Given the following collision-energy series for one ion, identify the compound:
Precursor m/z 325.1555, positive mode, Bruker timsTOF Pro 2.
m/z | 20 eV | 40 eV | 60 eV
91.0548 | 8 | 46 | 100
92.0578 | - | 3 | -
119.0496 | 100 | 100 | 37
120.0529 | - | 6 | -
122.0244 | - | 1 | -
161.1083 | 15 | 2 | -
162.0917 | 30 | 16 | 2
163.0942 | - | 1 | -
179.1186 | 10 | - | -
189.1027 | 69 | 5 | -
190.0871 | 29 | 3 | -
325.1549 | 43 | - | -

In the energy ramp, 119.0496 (C8H7O+) starts as the base peak and 91.0548 (C7H7+) ends as it.
- Adduct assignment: [M+H]+
- Chemical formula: C19H20N2O3
- Suggested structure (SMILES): Cc1cccc(C(=O)NCCNC(=O)C2COc3ccccc32)c1
- What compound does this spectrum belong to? N-{2-[(2,3-dihydro-1-benzofuran-3-yl)formamido]ethyl}-3-methylbenzamide
